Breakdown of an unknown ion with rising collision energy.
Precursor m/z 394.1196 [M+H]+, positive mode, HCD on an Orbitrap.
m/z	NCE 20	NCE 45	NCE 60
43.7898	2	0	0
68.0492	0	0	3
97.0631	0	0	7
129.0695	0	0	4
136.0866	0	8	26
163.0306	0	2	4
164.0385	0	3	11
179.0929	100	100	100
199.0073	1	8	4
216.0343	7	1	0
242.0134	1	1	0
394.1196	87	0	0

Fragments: 179.0929 C8H11N4O+, 164.0385 C10H9Cl+, 136.0866 C7H10N3+
Formula: C18H21Cl2N5O
Smiles: Cc1nc2n(n1)CC(NC(=O)N1CCCC1c1ccc(Cl)c(Cl)c1)CC2
